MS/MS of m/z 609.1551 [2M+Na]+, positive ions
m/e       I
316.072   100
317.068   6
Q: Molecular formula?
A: C13H15N3O3S
Q: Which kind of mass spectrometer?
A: Bruker timsTOF Pro 2
Q: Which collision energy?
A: 20 eV
Q: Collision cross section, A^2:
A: 236.4
